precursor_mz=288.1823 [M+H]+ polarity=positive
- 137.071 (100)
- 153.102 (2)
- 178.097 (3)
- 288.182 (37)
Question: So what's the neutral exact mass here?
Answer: 287.1746
Question: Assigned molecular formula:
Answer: C15H21N5O
Question: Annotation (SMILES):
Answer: Cc1nn(C)c(C)c1C(=O)NCc1cccc(N(C)C)n1
Question: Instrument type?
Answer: Orbitrap ID-X
Question: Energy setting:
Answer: 20% (normalized)
